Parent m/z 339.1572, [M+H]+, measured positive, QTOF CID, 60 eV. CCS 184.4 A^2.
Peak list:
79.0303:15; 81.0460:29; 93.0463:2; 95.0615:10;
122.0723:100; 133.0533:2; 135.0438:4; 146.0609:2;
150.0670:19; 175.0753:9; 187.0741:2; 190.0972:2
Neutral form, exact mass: 338.1491
Elemental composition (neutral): C17H18N6O2
Note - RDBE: 12
SMILES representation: COc1ccccc1-c1cc(NC(=O)CN(C)c2cnccn2)[nH]n1
